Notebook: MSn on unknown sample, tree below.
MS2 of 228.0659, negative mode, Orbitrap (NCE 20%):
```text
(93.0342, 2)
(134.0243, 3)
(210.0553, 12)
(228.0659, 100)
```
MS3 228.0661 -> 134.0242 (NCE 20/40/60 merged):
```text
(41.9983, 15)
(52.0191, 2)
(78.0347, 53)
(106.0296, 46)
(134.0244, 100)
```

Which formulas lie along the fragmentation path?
C13H10NO3- -(C6H6O)-> C7H4NO2-
- Precursor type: [M-H]-
- Elemental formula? C13H11NO3
- Any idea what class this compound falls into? Benzenoids > Benzene and substituted derivatives > Anilides
- Identified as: osalmid
- Predicted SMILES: O=C(Nc1ccc(O)cc1)c1ccccc1O
